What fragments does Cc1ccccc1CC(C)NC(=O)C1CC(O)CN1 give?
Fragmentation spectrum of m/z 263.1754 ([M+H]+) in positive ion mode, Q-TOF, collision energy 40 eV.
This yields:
m/z	RelativeIntensity
105.070	1.000
86.060	0.706
133.102	0.174
68.050	0.089
77.039	0.023
103.056	0.022
